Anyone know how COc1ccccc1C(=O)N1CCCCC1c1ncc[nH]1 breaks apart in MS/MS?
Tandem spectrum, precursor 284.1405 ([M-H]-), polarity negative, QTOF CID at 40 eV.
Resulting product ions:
strong (>30%): 93.035 [C6H5O-] 118.029 [C7H4NO-] 136.040 [C7H6NO2-]
medium (5-30%): 91.019 [C6H3O-] 117.044 [C7H5N2-] 133.076 [C8H9N2-] 284.141 [C16H18N3O2-]
weak (<5%): 81.045 [C4H5N2-] 106.054 [C6H6N2-] 162.054 [C9H8NO2-] 198.068 [C11H8N3O-] 225.104 [C14H13N2O-]
